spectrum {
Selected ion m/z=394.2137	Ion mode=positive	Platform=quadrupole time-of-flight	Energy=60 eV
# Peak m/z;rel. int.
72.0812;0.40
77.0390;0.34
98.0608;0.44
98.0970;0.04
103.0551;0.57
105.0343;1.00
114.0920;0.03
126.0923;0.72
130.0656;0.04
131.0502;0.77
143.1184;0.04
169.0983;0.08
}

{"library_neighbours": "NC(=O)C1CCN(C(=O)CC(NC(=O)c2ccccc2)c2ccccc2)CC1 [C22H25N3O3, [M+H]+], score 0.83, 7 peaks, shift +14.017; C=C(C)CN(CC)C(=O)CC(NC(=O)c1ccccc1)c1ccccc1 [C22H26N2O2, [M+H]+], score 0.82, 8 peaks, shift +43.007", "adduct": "[M+H]+", "formula": "C23H27N3O3", "smiles": "O=C(CC(NC(=O)c1ccccc1)c1ccccc1)NCCC(=O)N1CCCC1"}
